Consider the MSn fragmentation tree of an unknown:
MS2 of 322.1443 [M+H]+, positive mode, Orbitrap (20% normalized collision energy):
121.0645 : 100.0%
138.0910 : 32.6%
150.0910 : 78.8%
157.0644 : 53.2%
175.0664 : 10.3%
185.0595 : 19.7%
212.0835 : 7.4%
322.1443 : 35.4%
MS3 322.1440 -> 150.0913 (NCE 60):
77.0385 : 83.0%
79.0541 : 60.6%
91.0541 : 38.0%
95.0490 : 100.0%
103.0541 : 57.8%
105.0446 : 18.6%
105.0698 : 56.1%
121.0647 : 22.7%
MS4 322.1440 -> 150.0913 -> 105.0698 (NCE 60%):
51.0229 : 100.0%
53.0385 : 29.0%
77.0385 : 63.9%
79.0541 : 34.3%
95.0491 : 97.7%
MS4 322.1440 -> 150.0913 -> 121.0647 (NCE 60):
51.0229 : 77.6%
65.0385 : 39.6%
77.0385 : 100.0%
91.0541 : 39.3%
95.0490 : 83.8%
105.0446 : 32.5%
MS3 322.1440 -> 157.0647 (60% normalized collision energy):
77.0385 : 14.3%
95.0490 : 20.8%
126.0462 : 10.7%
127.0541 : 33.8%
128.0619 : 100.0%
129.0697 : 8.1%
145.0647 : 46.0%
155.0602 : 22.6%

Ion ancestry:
C20H20NO3+ -(C11H8O2)-> C9H12NO+ -(CH3NO)-> C8H9+
C20H20NO3+ -(C11H8O2)-> C9H12NO+ -(CH3N)-> C8H9O+
C20H20NO3+ -(C9H11NO2)-> C11H9O+
{"formula": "C20H19NO3", "smiles": "O=C(COc1ccc2ccccc2c1)NCCc1cccc(O)c1"}
